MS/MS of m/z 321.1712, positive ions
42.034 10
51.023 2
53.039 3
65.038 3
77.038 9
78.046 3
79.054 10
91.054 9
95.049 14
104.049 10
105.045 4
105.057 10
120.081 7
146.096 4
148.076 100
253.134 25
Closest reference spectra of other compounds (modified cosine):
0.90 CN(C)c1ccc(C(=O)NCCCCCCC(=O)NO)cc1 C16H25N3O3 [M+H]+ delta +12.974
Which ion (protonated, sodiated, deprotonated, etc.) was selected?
[M+H]+
Formula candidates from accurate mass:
C19H20N4O (+0.7 ppm), C16H29FOS2 (-1.4 ppm), C11H24N6O3S (+2.7 ppm), C14H20F4N4 (+4.7 ppm); 14 CHNOPSFCl formulas within 5 ppm
Proposed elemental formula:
C19H20N4O
Q: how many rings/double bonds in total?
12
Molecule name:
4-(dimethylamino)-N-[4-(1H-imidazol-1-ylmethyl)phenyl]benzamide
Propose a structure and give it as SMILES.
CN(C)c1ccc(C(=O)Nc2ccc(Cn3ccnc3)cc2)cc1
Instrument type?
Orbitrap ID-X, MSn scans merged into one pseudo-MS2
Collision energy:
NCE 15/20/30/40/60 merged
